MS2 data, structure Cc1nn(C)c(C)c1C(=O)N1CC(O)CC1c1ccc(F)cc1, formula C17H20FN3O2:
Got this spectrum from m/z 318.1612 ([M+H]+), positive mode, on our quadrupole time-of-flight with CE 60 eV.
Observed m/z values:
mzs = [137.071,111.093,103.055,146.053,77.040,127.055,110.085,109.077,109.046,147.061,122.049,123.061]
intensities = [100,12,11,8,5,5,5,4,4,3,3,3]
annotation = ["C7H9N2O+","C6H11N2+","","C10H7F+","","C10H7+","C6H10N2+","","C7H6F+","C10H8F+","","C8H8F+"]
